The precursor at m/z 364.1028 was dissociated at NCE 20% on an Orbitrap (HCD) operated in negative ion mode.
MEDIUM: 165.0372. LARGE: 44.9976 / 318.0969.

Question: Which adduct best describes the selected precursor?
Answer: [M+HCOO]-
Question: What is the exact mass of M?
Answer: 319.1042
Question: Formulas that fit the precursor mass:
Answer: C17H18FNO2S (+1.2 ppm), C12H13F4N5O (-3.2 ppm), C8H19ClFN5O5 (-4.0 ppm); 24 CHNOPSFCl formulas within 5 ppm
Question: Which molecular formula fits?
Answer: C17H18FNO2S
Question: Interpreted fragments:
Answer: 318.0969 C17H17FNO2S-, 165.0372 C9H9OS-
Question: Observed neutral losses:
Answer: CH2O2 (formic acid from the adduct) to 318.0969
Question: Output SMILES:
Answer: O=C(NCc1ccc(F)cc1)C1(c2cccs2)CCOCC1
